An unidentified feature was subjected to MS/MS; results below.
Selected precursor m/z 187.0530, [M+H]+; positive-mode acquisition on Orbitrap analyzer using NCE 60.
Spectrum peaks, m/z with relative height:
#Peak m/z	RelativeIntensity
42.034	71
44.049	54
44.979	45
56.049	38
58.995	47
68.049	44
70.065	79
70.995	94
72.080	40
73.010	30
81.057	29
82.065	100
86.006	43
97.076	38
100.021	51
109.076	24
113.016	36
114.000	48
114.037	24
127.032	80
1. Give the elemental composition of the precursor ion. C7H11N2O2S+
2. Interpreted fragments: 127.032 C5H7N2S+, 114.000 C4H4NOS+, 100.021 C4H6NS+, 86.006 C3H4NS+, 70.065 C4H8N+, 68.049 C4H6N+, 44.049 C2H6N+, 42.034 C2H4N+
3. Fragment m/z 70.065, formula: C4H8N+
4. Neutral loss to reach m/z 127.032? C2H4O2
5. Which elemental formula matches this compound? C7H10N2O2S
6. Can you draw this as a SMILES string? CN(C)C(C(=O)O)c1cscn1
